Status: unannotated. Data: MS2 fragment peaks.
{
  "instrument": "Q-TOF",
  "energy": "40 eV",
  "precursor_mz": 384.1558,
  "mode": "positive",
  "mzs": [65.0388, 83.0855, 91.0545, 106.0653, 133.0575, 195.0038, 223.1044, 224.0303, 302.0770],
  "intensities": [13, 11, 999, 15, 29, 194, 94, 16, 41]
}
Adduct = [M+H]+
Neutral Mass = 383.1479
Fragments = 302.0770 C12H14F2N3O2S+; 195.0038 C5H5F2N2O2S+; 91.0545 C7H7+
Formula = C18H23F2N3O2S
Name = N-benzyl-N-cyclohexyl-1-(2,2-difluoroethyl)-1H-pyrazole-4-sulfonamide
Smiles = O=S(=O)(c1cnn(CC(F)F)c1)N(Cc1ccccc1)C1CCCCC1
